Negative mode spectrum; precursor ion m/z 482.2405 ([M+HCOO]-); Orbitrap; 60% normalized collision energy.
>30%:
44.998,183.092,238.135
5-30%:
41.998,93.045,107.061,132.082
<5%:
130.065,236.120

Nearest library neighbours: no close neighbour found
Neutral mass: 437.2427
Formulas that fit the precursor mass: C16H35N7O5S (+0.6 ppm), C24H31N5O3 (-0.9 ppm), C20H35F3N3O2P (+0.9 ppm), C17H36N5O6P (+4.5 ppm); 35 CHNOPSFCl formulas within 5 ppm
Provide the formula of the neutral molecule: C24H31N5O3
Total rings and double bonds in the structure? 12
Structure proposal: CCOC(=O)N1CCC(NC(=O)c2ccnc(N3CCNC(c4ccccc4)C3)c2)CC1
Proposed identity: ETHYL 4-[2-(3-PHENYLPIPERAZIN-1-YL)PYRIDINE-4-AMIDO]PIPERIDINE-1-CARBOXYLATE
